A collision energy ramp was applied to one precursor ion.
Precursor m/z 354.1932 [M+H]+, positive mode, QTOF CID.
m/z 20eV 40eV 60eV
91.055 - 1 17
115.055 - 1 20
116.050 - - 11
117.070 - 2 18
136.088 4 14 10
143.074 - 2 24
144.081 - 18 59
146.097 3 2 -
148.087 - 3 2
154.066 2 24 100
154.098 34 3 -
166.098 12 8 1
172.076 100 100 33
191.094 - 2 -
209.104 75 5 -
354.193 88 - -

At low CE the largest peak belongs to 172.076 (C11H10NO+); by high CE, 154.066 (C11H8N+) is largest.
Which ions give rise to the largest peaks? 209.104 C9H13N4O2+; 172.076 C11H10NO+; 166.098 C8H12N3O+; 154.098 C7H12N3O+; 154.066 C11H8N+; 144.081 C10H10N+; 143.074 C10H9N+; 136.088 C7H10N3+
Suggest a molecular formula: C19H23N5O2
Give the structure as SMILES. O1CCC(CNC(=O)c2cc3ccccc3n2CC)C1c1nnc(C)[nH]1
